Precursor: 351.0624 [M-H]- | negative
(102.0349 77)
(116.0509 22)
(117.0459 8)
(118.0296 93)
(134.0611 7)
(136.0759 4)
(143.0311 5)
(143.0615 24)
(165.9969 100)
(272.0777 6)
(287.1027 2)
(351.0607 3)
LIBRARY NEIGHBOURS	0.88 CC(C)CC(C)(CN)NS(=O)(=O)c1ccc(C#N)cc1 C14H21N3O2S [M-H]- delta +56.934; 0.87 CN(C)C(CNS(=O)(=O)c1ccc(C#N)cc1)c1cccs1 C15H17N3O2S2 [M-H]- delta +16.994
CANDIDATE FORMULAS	C14H8F4N6O (+0.3 ppm), C14H9ClN10 (-1.0 ppm), C16H14F2N2O3S (+1.0 ppm), C10H20Cl2F2N4OS (-1.8 ppm), C21H17ClOS (+2.3 ppm); 136 CHNOPSFCl formulas within 10 ppm
FORMULA	C16H14F2N2O3S
SMILES	CC(NS(=O)(=O)c1ccc(C#N)cc1)c1cccc(OC(F)F)c1
INSTRUMENT	Bruker timsTOF Pro 2
COLLISION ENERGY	40 eV
CCS	174.3
